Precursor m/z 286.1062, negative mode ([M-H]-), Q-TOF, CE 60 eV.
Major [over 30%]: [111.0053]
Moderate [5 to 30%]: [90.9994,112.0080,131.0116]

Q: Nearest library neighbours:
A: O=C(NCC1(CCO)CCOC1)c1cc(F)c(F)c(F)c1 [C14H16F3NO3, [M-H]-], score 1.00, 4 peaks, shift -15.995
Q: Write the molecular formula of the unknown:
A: C14H16F3NO2
Q: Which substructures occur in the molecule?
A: amide, alcohol, benzene ring, aryl fluoride
Q: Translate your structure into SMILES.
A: C(NC(=O)c1cc(F)c(F)c(F)c1)C(O)C1CCCC1
